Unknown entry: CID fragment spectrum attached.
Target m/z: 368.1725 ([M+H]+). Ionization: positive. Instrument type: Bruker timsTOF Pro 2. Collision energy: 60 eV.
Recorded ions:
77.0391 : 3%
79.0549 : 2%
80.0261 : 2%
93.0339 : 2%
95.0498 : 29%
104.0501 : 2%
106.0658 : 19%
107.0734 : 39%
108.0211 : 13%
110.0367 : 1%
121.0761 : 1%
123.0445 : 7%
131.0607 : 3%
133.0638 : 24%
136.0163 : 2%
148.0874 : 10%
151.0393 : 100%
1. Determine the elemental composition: C19H21N5O3
2. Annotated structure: C(C)(C)Oc1cc(OC)ccc1C(=O)Nc1cc(-n2cnnn2)ccc1C
